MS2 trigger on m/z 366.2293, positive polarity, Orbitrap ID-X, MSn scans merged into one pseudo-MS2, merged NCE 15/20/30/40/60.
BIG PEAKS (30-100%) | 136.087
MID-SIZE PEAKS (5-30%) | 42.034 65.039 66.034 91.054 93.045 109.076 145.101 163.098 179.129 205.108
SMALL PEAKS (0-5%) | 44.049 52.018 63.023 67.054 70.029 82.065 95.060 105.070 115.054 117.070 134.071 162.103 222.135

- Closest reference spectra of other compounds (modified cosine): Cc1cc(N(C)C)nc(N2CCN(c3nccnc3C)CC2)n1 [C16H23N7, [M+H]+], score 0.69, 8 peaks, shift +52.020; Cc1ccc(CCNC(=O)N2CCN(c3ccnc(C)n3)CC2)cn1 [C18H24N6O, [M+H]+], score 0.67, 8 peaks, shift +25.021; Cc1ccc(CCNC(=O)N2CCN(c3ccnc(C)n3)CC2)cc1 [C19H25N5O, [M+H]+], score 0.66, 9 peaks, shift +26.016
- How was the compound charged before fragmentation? [M+H]+
- What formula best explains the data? C21H27N5O
- For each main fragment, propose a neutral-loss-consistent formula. 205.108 C10H13N4O+, 179.129 C9H15N4+, 145.101 C11H13+, 136.087 C7H10N3+, 93.045 C5H5N2+, 91.054 C7H7+, 66.034 C4H4N+, 42.034 C2H4N+
- Deduced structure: C=CCCC(NC(=O)N1CCN(c2nccnc2C)CC1)c1ccccc1
